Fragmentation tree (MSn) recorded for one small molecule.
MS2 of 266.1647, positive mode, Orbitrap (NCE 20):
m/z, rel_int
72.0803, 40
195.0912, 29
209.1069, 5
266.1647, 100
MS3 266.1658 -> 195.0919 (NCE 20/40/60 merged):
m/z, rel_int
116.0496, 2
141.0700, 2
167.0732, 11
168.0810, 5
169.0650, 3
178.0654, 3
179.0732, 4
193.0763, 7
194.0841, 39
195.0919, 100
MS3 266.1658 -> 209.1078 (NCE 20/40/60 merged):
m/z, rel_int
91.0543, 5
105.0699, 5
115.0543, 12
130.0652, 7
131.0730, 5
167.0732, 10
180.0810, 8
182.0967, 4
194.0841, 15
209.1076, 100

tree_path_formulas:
C17H20N3+ -(C4H9N)-> C13H11N2+
C17H20N3+ -(C3H7N)-> C14H13N2+
Q: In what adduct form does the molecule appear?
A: [M+H]+
Q: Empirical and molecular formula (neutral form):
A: C17H19N3
Q: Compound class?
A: Organoheterocyclic compounds / Piperazinoazepines
Q: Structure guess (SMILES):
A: c1cnc2c(c1)Cc1ccccc1C1CN(C)CCN21
Q: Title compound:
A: mirtazapine
